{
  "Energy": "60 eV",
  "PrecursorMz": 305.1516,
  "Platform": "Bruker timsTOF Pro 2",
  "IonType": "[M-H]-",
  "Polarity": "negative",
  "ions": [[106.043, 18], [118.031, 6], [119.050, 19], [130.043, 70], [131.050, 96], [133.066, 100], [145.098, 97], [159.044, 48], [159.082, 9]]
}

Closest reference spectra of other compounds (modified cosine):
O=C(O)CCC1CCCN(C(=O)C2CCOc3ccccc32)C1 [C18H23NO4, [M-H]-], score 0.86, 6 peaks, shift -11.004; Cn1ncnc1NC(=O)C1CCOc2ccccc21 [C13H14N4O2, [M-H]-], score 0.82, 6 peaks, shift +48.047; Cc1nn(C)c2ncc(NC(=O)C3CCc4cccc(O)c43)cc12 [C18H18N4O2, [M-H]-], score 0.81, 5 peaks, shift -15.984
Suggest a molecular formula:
C16H22N2O4
Major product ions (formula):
145.098 C6H13N2O2-, 133.066 C9H9O-, 131.050 C9H7O-, 130.043 C9H6O-, 119.050 C8H7O-
SMILES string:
CN(C)CCN(CC(=O)O)C(=O)C1CCOc2ccccc21
